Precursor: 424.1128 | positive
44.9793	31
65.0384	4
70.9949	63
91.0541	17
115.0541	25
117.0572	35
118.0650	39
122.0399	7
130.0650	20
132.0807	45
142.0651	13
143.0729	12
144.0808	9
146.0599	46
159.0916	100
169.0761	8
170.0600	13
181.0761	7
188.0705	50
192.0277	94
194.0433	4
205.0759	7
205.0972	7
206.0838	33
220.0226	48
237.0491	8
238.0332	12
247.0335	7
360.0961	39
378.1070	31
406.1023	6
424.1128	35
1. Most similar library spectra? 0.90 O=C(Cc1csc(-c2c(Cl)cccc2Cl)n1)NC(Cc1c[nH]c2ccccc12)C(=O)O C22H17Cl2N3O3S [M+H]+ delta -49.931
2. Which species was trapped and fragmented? [M+H]+
3. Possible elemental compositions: C22H18FN3O3S (+0.6 ppm), C13H18F5N3O7 (-2.3 ppm), C13H25Cl2F2N5O2S (-4.5 ppm), C11H20F3N5O7S (+4.7 ppm); 111 CHNOPSFCl formulas within 5 ppm
4. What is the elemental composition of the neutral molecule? C22H18FN3O3S
5. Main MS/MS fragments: 220.0226 C11H7FNOS+; 192.0277 C10H7FNS+; 188.0705 C11H10NO2+; 159.0916 C10H11N2+; 132.0807 C9H10N+
6. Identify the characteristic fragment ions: 159.0916 = tryptophan immonium; 130.0650 = indolylmethyl (quinolinium)
7. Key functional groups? carboxylic acid; amide; benzene ring; indole; thiazole; aryl fluoride
8. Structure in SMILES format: O=C(Cc1csc(-c2ccc(F)cc2)n1)NC(Cc1c[nH]c2ccccc12)C(=O)O
9. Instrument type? Orbitrap ID-X, MSn scans merged into one pseudo-MS2
10. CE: stepped or merged NCE 20/30/40/60
